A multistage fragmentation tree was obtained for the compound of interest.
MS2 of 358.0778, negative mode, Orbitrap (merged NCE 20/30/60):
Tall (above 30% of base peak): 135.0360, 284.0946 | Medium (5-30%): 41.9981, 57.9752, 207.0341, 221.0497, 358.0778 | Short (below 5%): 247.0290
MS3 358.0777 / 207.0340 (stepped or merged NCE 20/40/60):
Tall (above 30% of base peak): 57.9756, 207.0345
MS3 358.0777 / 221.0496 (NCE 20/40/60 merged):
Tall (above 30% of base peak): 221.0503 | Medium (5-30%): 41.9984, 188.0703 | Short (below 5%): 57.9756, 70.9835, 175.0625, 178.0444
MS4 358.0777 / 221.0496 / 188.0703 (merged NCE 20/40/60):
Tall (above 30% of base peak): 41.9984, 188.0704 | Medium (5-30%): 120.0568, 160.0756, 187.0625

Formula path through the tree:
C16H13FN5O2S-, minus C8H6FNO gives C8H7N4OS-
C16H13FN5O2S-, minus C7H4FNO gives C9H9N4OS-, minus HS gives C9H8N4O-
Question: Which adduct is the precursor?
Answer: [M-H]-
Question: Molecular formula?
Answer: C16H14FN5O2S
Question: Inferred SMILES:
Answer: Cc1nc2nc(SCC(=O)Nc3ccc(F)cc3)[nH]c(=O)c2nc1C
